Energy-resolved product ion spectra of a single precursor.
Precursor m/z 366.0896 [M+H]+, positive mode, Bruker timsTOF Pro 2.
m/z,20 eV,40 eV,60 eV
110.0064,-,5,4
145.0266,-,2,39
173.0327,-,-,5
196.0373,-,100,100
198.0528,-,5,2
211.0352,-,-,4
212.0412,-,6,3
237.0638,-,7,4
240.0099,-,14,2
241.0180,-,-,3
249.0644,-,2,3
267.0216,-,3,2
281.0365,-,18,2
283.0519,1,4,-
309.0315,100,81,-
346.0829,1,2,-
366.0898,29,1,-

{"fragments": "309.0315 C14H8F3N2OS+; 281.0365 C13H8F3N2S+; 145.0266 C7H4F3+", "formula": "C17H14F3N3OS", "smiles": "Cc1nn(-c2cccc(C(F)(F)F)c2)c2sc(C(=O)NC3CC3)cc12", "name": "N-cyclopropyl-3-methyl-1-[3-(trifluoromethyl)phenyl]-1H-thieno[2,3-c]pyrazole-5-carboxamide"}
